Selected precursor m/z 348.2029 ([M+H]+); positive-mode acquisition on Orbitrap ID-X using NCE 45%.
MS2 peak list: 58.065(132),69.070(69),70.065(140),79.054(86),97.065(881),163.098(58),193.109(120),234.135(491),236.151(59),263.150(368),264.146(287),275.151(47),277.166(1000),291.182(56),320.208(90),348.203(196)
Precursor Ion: C17H26N5O3+
Fragments: 277.166 C14H21N4O2+; 264.146 C12H18N5O2+; 263.150 C13H19N4O2+; 234.135 C11H16N5O+; 97.065 C6H9O+
Formula: C17H25N5O3
Groups: lactam, aniline nitrogen, piperazine, morpholine, pyrimidine
Smiles: CN1CCN(c2cc(N3CCOC4(CCCOC4)C3)ncn2)CC1=O
